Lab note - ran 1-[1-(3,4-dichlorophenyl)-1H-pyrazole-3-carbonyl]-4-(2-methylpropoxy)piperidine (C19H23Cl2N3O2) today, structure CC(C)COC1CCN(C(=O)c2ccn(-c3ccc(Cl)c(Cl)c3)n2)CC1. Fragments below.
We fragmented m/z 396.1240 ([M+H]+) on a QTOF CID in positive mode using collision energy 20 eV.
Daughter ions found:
ABUNDANT [30-100%]	238.978; 322.052; 396.125
LESS ABUNDANT [5-30%]	268.005
CCS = 202.0
